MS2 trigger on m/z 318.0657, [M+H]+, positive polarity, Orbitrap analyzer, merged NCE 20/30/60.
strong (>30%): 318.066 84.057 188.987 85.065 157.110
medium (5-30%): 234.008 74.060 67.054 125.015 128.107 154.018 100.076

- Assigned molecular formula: C14H17Cl2NO3
- Compound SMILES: CC(Oc1ccc(Cl)cc1Cl)C(=O)NCC1CCCO1
